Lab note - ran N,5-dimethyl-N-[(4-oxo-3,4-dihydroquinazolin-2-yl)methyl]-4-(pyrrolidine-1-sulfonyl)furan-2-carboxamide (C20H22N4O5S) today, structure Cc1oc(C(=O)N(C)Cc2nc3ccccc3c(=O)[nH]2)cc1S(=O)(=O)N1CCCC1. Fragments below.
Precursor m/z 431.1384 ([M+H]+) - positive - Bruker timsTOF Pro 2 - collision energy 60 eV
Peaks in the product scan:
peakList = [(70.0652, 52), (81.0335, 12), (97.0283, 15), (102.0339, 14), (108.0808, 23), (109.0286, 34), (122.0608, 17), (125.0237, 89), (129.0451, 87), (130.0292, 51), (132.0448, 69), (144.9958, 22), (147.0557, 21), (150.0917, 11), (159.0558, 52), (166.0865, 10), (172.9909, 100), (174.0668, 28), (200.0826, 15), (242.0484, 12)]
